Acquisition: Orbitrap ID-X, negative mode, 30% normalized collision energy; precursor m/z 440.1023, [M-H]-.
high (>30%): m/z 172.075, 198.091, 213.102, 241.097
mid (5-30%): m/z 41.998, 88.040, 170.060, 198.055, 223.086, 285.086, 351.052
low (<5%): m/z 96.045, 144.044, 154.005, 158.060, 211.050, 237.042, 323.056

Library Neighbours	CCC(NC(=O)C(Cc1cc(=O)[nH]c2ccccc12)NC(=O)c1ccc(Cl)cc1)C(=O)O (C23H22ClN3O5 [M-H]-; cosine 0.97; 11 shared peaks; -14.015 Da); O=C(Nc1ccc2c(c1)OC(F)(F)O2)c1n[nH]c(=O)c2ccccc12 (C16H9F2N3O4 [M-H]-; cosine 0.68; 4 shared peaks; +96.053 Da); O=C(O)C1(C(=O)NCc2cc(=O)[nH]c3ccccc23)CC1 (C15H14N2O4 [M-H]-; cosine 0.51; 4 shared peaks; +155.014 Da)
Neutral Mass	441.1091
Formula	C22H20ClN3O5
Fragments	41.998 CNO-
Groups	carboxylic acid, amide, benzene ring, pyridine, aryl chloride
Smiles	CC(NC(=O)C(Cc1cc(=O)[nH]c2ccccc12)NC(=O)c1ccc(Cl)cc1)C(=O)O
